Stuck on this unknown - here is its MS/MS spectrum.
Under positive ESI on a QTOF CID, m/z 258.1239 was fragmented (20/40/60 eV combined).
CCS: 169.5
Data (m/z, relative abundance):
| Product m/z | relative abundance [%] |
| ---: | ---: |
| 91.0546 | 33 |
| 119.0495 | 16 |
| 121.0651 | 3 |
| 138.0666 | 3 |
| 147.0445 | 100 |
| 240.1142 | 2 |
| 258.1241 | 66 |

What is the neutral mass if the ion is [M+H]+? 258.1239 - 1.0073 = 257.1166 Da.
Elemental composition C14H15N3O2 (+0.8 ppm, RDBE 9), picked from 17 formulas within 10 ppm.
Major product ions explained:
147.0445 C9H7O2+, loss of C5H9N3
138.0666 C6H8N3O+, loss of C8H8O
119.0495 C8H7O+, loss of C6H9N3O
91.0546 C7H7+, loss of C7H9N3O2; benzyl/tropylium
Product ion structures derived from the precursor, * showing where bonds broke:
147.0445 *C(=O)c1ccc2c(c1)CCO2
138.0666 *C(=O)Nc1c(C)n[nH]c1C
119.0495 *c1ccc2c(c1)CCO2
It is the C14H15N3O2 compound drawn as c1(NC(=O)c2ccc3c(c2)CCO3)c(C)n[nH]c1C.
